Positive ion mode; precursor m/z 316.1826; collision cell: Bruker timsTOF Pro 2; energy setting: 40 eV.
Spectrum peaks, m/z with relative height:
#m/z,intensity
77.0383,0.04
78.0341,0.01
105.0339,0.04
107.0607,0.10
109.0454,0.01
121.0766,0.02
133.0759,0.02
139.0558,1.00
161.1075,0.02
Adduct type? [M+H]+
What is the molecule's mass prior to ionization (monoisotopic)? 315.1747
Which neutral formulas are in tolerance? C18H22FN3O (+2.0 ppm), C21H21N3 (+5.6 ppm), C11H19F2N9 (+6.9 ppm); 22 CHNOPSFCl formulas within 10 ppm
So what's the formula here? C18H22FN3O
Characteristic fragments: 77.0383 = phenyl
Structure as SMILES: COc1ccc(CNC2CCN(c3ccccn3)CC2)cc1F
